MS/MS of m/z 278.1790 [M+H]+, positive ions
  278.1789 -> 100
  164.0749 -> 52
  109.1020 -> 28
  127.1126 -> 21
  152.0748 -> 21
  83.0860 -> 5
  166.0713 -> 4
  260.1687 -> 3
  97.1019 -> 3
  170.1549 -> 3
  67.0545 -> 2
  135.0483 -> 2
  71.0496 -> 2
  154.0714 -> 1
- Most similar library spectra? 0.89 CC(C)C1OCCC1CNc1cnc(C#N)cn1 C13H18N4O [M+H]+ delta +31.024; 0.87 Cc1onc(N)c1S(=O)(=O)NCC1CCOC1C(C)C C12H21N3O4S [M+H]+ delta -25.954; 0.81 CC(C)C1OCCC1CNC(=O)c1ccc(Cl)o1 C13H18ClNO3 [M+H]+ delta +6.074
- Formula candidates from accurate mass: C11H21F2N5O (+1.1 ppm), C13H25ClFN3 (-1.4 ppm), C13H27NO3S (+2.0 ppm), C14H20FN5 (+5.2 ppm), C11H24FN5S (-6.9 ppm)
- Identify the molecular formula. C13H27NO3S
- Determine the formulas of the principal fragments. 164.0749 C6H14NO2S+; 127.1126 C8H15O+; 109.1020 C8H13+
- Enter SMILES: CCS(=O)(=O)CC(C)NCC1CCOC1C(C)C
- Which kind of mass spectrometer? Bruker timsTOF Pro 2
- Which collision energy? 20 eV
- Collision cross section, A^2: 163.0
